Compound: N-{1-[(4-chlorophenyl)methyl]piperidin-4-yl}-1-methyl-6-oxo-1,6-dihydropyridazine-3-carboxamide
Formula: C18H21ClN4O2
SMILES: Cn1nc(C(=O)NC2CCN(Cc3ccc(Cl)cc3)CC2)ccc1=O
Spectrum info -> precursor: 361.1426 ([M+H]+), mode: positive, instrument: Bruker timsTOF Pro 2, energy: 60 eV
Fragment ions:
pic 89.040 / 100 C7H5+
pic 90.047 / 33 C7H6+
pic 99.001 / 62
pic 125.016 / 999 C7H6Cl+
